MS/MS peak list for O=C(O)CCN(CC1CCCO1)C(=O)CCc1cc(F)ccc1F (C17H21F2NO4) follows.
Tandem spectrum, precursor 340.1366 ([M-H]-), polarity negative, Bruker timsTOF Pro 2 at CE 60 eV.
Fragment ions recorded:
93.0136 (72, C6H2F-), 113.0199 (58, C6H3F2-), 126.0343 (22), 134.0412 (30), 146.0410 (72), 148.0570 (22), 162.0363 (72, C9H5FNO-), 164.0517 (100, C9H7FNO-)
Collision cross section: 190.0
